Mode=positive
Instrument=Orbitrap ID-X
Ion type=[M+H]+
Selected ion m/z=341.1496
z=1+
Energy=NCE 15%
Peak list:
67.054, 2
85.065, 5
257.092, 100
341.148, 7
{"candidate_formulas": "C19H20N2O4 (0.0 ppm), C10H22FN6O4P (-0.3 ppm), C16H24ClF3O2 (+1.9 ppm); 30 CHNOPSFCl formulas within 5 ppm", "formula": "C19H20N2O4", "precursor_ion": "C19H21N2O4+", "name": "N-(3-acetylphenyl)-6-(oxan-4-yloxy)pyridine-3-carboxamide", "smiles": "C1(Oc2ccc(C(=O)Nc3cccc(C(C)=O)c3)cn2)CCOCC1"}
